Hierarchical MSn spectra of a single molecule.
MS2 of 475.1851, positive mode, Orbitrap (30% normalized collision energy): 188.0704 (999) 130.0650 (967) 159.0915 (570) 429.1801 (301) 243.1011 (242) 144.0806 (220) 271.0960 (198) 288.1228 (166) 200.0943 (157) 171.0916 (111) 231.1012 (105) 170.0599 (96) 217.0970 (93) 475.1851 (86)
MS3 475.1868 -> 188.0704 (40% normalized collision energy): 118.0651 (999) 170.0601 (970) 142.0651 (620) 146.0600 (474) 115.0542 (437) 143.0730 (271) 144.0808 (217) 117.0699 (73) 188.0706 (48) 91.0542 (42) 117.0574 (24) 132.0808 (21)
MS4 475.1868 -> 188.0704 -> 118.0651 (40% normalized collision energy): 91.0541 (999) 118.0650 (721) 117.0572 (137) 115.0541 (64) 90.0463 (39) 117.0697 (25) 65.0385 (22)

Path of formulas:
C27H27N2O6+ -(C16H17NO4)-> C11H10NO2+ -(C3H2O2)-> C8H8N+
Question: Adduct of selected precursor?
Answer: [M+H]+
Question: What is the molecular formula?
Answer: C27H26N2O6
Question: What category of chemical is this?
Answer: Organic acids and derivatives > Carboxylic acids and derivatives
Question: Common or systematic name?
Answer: EiM07-17269
Question: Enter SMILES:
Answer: Cc1cc(OCC(=O)NC(Cc2c[nH]c3ccccc23)C(=O)O)c2c3c(c(=O)oc2c1)CCCC3
